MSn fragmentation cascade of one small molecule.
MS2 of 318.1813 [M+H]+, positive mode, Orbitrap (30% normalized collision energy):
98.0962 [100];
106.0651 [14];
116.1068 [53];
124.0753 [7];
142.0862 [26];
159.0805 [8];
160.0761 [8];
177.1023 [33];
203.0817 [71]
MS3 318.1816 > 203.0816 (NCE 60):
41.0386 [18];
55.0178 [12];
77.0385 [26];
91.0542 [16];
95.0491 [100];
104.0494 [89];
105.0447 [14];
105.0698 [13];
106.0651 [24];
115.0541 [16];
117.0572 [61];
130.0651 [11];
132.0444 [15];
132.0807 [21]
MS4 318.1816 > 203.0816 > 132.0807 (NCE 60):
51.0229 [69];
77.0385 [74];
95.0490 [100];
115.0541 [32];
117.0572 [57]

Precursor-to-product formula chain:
C17H24N3O3+ -(C6H13NO)-> C11H11N2O2+ -(C2HNO2)-> C9H10N+
{"formula": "C17H23N3O3", "smiles": "CC1(O)CCCN(C(=O)NC2CCN(c3ccccc3)C2=O)C1"}
